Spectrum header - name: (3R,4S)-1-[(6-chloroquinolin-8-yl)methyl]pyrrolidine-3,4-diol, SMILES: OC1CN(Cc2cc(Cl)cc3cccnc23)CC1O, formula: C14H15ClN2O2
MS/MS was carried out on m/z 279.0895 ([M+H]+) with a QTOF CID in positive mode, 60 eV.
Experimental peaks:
141.0580 999 C10H7N+
176.0269 187 C10H7ClN+
140.0501 142 C10H6N+
114.0469 102
149.0159 25
150.0117 23
116.0496 22
CCS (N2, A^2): 159.8
